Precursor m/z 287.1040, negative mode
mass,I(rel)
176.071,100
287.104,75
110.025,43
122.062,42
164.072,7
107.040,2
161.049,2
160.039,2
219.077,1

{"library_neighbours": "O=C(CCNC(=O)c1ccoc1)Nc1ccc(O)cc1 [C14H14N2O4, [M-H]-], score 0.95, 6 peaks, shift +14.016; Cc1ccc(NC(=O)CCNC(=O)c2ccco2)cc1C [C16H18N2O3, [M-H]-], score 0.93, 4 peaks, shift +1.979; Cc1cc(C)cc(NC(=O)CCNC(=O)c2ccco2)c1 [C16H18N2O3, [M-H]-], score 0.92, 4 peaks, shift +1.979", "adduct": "[M-H]-", "neutral_mass": "288.1110", "formula": "C15H16N2O4", "fragments": "176.071 C10H10NO2-; 122.062 C7H8NO-; 110.025 C5H4NO2-", "smiles": "COc1cccc(NC(=O)CCNC(=O)c2ccoc2)c1", "instrument": "Bruker timsTOF Pro 2", "collision_energy": "20 eV", "ccs": "169.3"}
